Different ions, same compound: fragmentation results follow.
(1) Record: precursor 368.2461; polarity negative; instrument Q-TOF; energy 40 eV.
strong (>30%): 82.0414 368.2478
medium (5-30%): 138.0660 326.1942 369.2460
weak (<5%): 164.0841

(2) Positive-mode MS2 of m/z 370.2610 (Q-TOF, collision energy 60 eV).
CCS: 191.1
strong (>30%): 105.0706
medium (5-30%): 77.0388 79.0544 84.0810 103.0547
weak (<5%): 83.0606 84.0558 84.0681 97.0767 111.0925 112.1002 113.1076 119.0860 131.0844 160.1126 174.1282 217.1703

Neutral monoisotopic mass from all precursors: 369.2534 from 368.2461 as [M-H]-, 369.2537 from 370.2610 as [M+H]+.
Elemental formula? C21H31N5O. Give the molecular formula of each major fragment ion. from the [M+H]+ precursor, 105.0706 C8H9+, 103.0547 C8H7+, 84.0810 C5H10N+, 79.0544 C6H7+, 77.0388 C6H5+. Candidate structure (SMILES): Cc1cccc(CN2CCN(C(C)C(=O)Nc3ccnn3C(C)C)CC2)c1.
